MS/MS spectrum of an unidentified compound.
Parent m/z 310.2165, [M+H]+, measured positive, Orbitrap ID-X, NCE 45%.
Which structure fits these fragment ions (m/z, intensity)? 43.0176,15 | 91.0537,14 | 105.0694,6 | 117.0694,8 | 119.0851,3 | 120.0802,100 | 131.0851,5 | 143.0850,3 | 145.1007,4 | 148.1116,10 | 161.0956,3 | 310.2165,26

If [M+H]+ is correct, the neutral compound is 310.2165 - 1.0073 = 309.2092 Da.
Entry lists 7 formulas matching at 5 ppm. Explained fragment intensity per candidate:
C21H27NO -0.1 ppm, 100%
C11H25F2N7O +1.2 ppm, 9%
C18H28FNO2 -3.8 ppm, 98%
C14H24FN7 +4.9 ppm, 89%
Parsimony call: C21H27NO (-0.1 ppm, RDBE 9) beats C18H28FNO2, which covers the fragments equally but needs more heteroatom kinds.
Fragment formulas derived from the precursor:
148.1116 C10H14N+, loss of C11H14O
131.0851 C10H11+, loss of C11H17NO
120.0802 C8H10N+, loss of C13H18O
117.0694 C9H9+, loss of C12H19NO
105.0694 C8H9+, loss of C13H19NO
91.0537 C7H7+, loss of C14H21NO; benzyl/tropylium
43.0176 C2H3O+, loss of C19H25N
The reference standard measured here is 1,3,4,5-tetramethyl-2,6-diphenylpiperidin-4-ol, C21H27NO, CC1C(c2ccccc2)N(C)C(c2ccccc2)C(C)C1(C)O.
